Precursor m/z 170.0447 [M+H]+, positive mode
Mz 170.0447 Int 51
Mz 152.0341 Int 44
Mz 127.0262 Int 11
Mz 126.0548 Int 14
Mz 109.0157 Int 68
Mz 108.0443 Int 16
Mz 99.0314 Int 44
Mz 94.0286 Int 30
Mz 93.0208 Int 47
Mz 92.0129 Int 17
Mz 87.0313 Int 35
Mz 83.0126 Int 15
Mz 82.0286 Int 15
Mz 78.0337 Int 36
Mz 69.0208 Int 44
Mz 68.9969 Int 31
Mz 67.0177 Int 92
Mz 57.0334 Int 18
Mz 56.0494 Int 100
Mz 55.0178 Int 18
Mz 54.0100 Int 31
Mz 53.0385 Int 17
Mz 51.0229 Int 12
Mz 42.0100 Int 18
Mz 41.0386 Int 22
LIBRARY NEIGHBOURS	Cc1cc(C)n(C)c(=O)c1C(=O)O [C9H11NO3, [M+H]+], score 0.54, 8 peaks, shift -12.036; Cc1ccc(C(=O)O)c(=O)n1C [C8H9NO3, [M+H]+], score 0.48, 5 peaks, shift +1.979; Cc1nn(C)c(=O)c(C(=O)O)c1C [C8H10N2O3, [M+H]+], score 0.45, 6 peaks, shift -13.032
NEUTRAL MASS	169.0375
CANDIDATE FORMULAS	C7H7NO4 (-0.5 ppm), C5H9F2NOS (+0.8 ppm)
FORMULA	C7H7NO4
FRAGMENTS	152.0341 C7H6NO3+, 109.0157 C5H3NO2+, 93.0208 C5H3NO+
RDBE	5
SMILES	COc1cc[nH]c(=O)c1C(=O)O
INSTRUMENT	Orbitrap ID-X
COLLISION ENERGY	60% (normalized)
